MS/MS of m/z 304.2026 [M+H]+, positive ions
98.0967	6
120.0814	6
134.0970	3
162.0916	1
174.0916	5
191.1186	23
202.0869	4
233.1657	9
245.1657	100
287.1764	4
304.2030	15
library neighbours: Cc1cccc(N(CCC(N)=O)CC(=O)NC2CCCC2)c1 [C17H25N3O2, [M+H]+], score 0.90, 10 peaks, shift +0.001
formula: C17H25N3O2
fragments: 245.1657 C15H21N2O+, 233.1657 C14H21N2O+, 191.1186 C11H15N2O+
smiles: Cc1cccc(N(CCC(N)=O)CC(=O)NCC2CCC2)c1
instrument: Bruker timsTOF Pro 2
collision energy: 20 eV
ccs: 179.1
